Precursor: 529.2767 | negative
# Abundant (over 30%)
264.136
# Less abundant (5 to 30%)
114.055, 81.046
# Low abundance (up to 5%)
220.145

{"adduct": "[2M-H]-", "neutral_mass": "265.1426", "formula": "C13H19N3O3", "fragments": "264.136 C13H18N3O3-; 114.055 C5H8NO2-; 81.046 C4H5N2-", "smiles": "c1(C)nccn1CCCC(=O)N1CCC(C(=O)O)C1", "instrument": "Bruker timsTOF Pro 2", "collision_energy": "stepped 20/40/60 eV", "ccs": "230.4"}
